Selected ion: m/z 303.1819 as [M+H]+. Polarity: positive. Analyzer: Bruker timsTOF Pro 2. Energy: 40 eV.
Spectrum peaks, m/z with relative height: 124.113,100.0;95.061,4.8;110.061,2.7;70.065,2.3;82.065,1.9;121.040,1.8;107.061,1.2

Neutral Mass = 302.1743
Formula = C16H22N4O2
Fragments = 124.113 C8H14N+, 95.061 C5H7N2+
Diagnostic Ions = 70.065 = pyrrolinium (proline/pyrrolidine immonium)
Smiles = O=C(CNC(=O)C(C1CC1)N1CCCC1)Nc1cccnc1
Name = 2-cyclopropyl-N-{[(pyridin-3-yl)carbamoyl]methyl}-2-(pyrrolidin-1-yl)acetamide
